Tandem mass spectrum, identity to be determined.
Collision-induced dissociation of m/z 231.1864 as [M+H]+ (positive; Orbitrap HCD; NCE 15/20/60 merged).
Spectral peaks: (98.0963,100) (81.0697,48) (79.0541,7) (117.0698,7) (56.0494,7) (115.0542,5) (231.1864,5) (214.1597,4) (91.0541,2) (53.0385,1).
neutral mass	230.1783
precursor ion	C15H23N2+
fragments	98.0963 C6H12N+, 81.0697 C6H9+, 79.0541 C6H7+
diagnostic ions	91.0541 = benzyl/tropylium
formula	C15H22N2
rdbe	6
groups	primary amine, secondary amine, benzene ring
smiles	NC1CCC(NC2CC2c2ccccc2)CC1
name	Iadademstat
